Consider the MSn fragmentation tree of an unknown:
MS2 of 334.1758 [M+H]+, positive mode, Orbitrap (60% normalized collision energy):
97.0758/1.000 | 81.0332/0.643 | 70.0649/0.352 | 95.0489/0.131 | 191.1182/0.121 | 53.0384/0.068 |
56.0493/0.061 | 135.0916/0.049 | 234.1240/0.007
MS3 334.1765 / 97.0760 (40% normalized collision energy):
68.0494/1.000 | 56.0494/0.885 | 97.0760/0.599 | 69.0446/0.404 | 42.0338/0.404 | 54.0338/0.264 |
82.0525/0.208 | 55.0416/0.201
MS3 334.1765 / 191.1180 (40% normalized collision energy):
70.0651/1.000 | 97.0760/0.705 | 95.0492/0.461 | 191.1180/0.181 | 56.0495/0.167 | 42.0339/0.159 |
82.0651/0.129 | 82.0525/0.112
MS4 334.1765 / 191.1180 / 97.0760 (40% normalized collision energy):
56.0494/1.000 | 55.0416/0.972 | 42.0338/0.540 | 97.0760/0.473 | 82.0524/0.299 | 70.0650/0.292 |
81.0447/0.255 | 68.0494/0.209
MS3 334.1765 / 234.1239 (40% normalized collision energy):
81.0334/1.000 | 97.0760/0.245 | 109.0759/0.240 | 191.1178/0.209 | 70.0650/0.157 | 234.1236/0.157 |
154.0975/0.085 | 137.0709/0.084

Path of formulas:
C17H24N3O4+, minus C12H15NO4 gives C5H9N2+
C17H24N3O4+, minus C6H9NO3 gives C11H15N2O+, minus C6H6O gives C5H9N2+
C17H24N3O4+, minus C5H8O2 gives C12H16N3O2+
FORMULA: C17H23N3O4
SMILES: O=C(CN1CCN(CC(O)c2ccco2)CC1)NCc1ccco1
